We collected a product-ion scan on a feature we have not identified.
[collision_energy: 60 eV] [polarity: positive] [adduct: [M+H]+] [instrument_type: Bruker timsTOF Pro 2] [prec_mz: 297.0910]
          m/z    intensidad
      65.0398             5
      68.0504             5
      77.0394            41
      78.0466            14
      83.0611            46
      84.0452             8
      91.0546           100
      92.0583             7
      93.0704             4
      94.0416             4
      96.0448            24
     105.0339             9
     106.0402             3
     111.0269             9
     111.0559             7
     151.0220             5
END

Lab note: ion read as [M+H]+, so M = 297.0910 - 1.0073 = 296.0837 Da.
Elemental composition C13H16N2O4S (+2.2 ppm, RDBE 7), picked from 48 formulas within 10 ppm.
With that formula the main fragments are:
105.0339 C7H5O+, loss of C6H12N2O3S
96.0448 C5H6NO+, loss of C8H11NO3S
91.0546 C7H7+, loss of C6H10N2O4S
83.0611 C4H7N2+, loss of C9H10O4S
77.0394 C6H5+, loss of C7H12N2O4S; phenyl
Pieces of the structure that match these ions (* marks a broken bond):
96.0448 *Cc1ocnc1C
91.0546 *c1ccc(C)cc1*
Output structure COc1ccc(C)cc1S(=O)(=O)NCc1ocnc1C, formula C13H16N2O4S.
